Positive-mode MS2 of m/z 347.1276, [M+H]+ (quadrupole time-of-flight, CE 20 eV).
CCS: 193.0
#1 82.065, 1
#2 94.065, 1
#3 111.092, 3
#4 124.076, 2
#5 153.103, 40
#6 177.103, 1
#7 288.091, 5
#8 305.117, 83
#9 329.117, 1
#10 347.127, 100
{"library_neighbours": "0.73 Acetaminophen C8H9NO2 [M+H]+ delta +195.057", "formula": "C17H19ClN4O2", "precursor_ion": "C17H20ClN4O2+", "fragments": "305.117 C15H18ClN4O+, 288.091 C15H15ClN3O+, 153.103 C8H13N2O+", "groups": "amide; lactam; tertiary amine; nitrile; benzene ring; pyrrolidine; aryl chloride", "smiles": "N#Cc1ccc(NC(=O)CCN2C3CCC2CC(=O)NC3)cc1Cl"}
